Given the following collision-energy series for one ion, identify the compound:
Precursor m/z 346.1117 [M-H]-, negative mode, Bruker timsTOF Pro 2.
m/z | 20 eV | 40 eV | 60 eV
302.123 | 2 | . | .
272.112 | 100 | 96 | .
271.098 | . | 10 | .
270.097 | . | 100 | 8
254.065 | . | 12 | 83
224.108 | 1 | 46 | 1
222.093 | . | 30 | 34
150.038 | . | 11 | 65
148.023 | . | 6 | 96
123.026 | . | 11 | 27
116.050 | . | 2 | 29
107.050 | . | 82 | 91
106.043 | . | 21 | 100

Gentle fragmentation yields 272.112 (C16H18NOS-) as the main ion, while stronger fragmentation makes 106.043 (C7H6O-) the main ion.
1. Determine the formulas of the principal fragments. 272.112 C16H18NOS-, 270.097 C16H16NOS-, 254.065 C15H12NOS-, 150.038 C8H8NS-, 148.023 C8H6NS-, 123.026 C7H7S-, 116.050 C8H6N-, 107.050 C7H7O-
2. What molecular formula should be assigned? C18H21NO4S
3. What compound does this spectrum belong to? 2-[(3S,4R)-3-(hydroxymethyl)-4-(thiophen-3-yl)pyrrolidin-1-yl]-2-(3-methoxyphenyl)acetic acid
4. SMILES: COc1cccc(C(C(=O)O)N2CC(CO)C(c3ccsc3)C2)c1
